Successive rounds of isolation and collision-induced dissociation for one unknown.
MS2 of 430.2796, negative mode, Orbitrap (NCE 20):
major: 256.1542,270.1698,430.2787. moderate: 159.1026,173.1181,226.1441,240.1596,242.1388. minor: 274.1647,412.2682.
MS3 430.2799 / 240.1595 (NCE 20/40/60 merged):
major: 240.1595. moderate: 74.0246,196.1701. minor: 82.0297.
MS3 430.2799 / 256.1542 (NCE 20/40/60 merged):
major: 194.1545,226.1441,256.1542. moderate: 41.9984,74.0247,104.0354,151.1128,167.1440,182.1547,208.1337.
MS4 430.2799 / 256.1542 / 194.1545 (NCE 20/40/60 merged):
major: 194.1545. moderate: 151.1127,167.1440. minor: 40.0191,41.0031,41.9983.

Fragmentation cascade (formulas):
C22H40NO7-, minus C9H18O4 gives C13H22NO3-
C22H40NO7-, minus C9H18O3 gives C13H22NO4-, minus CH2O3 gives C12H20NO-
1. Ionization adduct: [M-H]-
2. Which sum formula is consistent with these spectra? C22H41NO7
3. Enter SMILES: CCC(C)CCC(O)CC(=O)OC(CCCCC(C)C)CC(=O)NC(CO)C(=O)O
